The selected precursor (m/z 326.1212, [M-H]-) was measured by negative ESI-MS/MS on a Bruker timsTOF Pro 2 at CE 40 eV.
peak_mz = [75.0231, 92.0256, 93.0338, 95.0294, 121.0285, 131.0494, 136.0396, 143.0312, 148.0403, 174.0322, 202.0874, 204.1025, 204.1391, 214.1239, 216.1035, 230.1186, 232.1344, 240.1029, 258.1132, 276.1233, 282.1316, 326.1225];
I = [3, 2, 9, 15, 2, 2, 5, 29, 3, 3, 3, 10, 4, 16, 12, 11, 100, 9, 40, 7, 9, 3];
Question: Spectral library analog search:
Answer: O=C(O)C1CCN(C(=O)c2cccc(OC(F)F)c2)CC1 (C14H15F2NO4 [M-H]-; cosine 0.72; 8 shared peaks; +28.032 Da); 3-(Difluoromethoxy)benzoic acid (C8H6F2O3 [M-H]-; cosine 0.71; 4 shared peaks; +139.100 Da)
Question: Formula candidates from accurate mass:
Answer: C11H25N3O4S2 (-0.5 ppm), C16H19F2NO4 (+0.8 ppm), C11H20ClF2N5O2 (+3.4 ppm), C9H22FN7OS2 (-8.1 ppm); 44 CHNOPSFCl formulas within 10 ppm
Question: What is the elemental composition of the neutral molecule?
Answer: C16H19F2NO4
Question: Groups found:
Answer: carboxylic acid, amide, benzene ring, piperidine
Question: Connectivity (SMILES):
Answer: C1CCCN(C(=O)c2cccc(OC(F)F)c2)C1CCC(=O)O
